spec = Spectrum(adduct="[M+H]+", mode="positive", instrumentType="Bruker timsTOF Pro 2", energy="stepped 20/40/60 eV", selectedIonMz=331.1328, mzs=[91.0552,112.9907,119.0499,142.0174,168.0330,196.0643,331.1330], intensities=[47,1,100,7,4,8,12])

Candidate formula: C17H19ClN4O. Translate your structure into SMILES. Cc1ccccc1C(=O)NC1CCN(c2ncc(Cl)cn2)CC1.
